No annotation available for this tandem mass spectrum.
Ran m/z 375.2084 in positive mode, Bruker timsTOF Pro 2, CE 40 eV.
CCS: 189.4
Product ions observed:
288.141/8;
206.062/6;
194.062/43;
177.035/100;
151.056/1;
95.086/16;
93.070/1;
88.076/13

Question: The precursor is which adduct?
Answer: [M+H]+
Question: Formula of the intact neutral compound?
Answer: C21H27FN2O3
Question: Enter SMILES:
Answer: O1CCN(C2(CNC(=O)c3oc4c(F)cccc4c3C)CCCCC2)CC1
Question: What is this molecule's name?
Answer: 7-fluoro-3-methyl-N-{[1-(morpholin-4-yl)cyclohexyl]methyl}-1-benzofuran-2-carboxamide
